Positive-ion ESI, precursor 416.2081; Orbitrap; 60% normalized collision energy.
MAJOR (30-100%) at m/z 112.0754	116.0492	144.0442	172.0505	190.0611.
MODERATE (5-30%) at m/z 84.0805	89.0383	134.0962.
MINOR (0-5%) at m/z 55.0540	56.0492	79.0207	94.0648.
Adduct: [M+H]+
Formula: C24H25N5O2
Fragments: 172.0505 C9H6N3O+, 144.0442 C9H6NO+, 116.0492 C8H6N+, 112.0754 C6H10NO+, 84.0805 C5H10N+
Smiles: CC1Cc2ccccc2N1C(=O)C1CCN(C(=O)c2cc(-c3ccncc3)n[nH]2)CC1
Name: 2-METHYL-1-{1-[5-(PYRIDIN-4-YL)-1H-PYRAZOLE-3-CARBONYL]PIPERIDINE-4-CARBONYL}-2,3-DIHYDRO-1H-INDOLE
